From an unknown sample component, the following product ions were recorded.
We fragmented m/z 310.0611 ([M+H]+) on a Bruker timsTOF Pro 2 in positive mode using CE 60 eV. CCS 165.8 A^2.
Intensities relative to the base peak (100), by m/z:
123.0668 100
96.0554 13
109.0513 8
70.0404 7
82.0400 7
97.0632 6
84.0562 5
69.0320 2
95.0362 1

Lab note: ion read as [M+H]+, so M = 310.0611 - 1.0073 = 309.0538 Da.
Accurate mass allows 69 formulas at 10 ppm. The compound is C11H11N5O4S (+2.1 ppm, 9 rings plus double bonds).
The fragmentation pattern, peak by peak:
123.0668 C5H7N4+, loss of C6H5NO4S
109.0513 C4H5N4+, loss of C7H7NO4S
96.0554 C4H6N3+, loss of C7H6N2O4S
84.0562 C3H6N3+, loss of C8H6N2O4S
82.0400 C3H4N3+, loss of C8H8N2O4S
70.0404 C2H4N3+, loss of C9H8N2O4S
Structural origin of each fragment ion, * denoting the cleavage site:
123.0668 *N1CCCn2ncnc21
96.0554 *CCn1ncnc1*
84.0562 *Cn1ncnc1*
82.0400 *Cn1ncnc1*
Result: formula C11H11N5O4S, SMILES c1cc(S(=O)(=O)N2CCCn3ncnc32)ccc1[N+](=O)[O-]
